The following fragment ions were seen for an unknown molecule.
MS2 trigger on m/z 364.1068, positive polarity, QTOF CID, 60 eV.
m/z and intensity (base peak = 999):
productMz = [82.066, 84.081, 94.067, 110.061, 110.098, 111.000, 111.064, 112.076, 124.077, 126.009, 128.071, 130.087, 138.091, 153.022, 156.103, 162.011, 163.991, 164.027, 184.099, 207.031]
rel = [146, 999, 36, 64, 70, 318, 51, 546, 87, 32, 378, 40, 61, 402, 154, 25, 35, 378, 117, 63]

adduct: [M+H]+
neutral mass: 363.0986
precursor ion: C17H19ClN3O4+
fragments: 153.022 C7H6ClN2+; 112.076 C6H10NO+; 84.081 C5H10N+
diagnostic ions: 84.081 = tetrahydropyridinium (piperidine type)
formula: C17H18ClN3O4
rdbe: 10
groups: carboxylic acid, amide, benzene ring, piperidine, aryl chloride
name: 1-{3-[3-(4-chlorophenyl)-1,2,4-oxadiazol-5-yl]propanoyl}piperidine-3-carboxylic acid
smiles: O=C(O)C1CCCN(C(=O)CCc2nc(-c3ccc(Cl)cc3)no2)C1
